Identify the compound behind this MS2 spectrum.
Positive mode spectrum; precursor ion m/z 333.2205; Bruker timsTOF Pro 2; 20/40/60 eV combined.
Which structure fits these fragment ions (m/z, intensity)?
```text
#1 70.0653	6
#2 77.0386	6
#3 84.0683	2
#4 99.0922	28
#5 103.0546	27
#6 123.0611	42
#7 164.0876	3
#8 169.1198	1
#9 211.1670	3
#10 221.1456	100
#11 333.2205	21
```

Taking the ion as [M+H]+, the neutral mass is 333.2205 - 1.0073 = 332.2132 Da.
Formula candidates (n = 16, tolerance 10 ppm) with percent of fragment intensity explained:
C16H32N2O3S -0.4 ppm, 64%
C14H26F2N6O -1.2 ppm, 41%
C17H25FN6 +2.3 ppm, 100%
Anyone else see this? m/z 123.0611 fits C8H8F+ from C17H25FN6 but nothing from C16H32N2O3S.
In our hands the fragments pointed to C17H25FN6: +2.3 ppm, RDBE 8.
Annotated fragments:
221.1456 C13H18FN2+, loss of C4H8N4
211.1670 C9H19N6+, loss of C8H7F
123.0611 C8H8F+, loss of C9H18N6
103.0546 C8H7+, loss of C9H19FN6
99.0922 C5H11N2+, loss of C12H15FN4
77.0386 C6H5+, loss of C11H21FN6; phenyl
70.0653 C4H8N+, loss of C13H18FN5
Identified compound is 1-[1-(3-fluorophenyl)ethyl]-4-{[1-(propan-2-yl)-1H-1,2,3,4-tetrazol-5-yl]methyl}piperazine; C17H25FN6; CC(c1cccc(F)c1)N1CCN(Cc2nnnn2C(C)C)CC1
